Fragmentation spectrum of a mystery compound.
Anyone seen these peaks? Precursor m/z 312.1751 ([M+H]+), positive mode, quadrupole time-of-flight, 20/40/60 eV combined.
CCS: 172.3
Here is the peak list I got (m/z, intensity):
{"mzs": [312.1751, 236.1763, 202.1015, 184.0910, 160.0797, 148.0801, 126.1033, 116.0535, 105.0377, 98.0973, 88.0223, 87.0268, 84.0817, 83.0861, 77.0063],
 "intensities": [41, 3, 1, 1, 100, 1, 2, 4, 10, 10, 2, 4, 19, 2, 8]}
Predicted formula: C15H25N3O2S
Give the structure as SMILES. C1(c2nc(CN3CCS(=O)C(C)(C)C3)no2)CCCCC1
What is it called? 4-[(5-cyclohexyl-1,2,4-oxadiazol-3-yl)methyl]-2,2-dimethyl-1lambda4-thiomorpholin-1-one
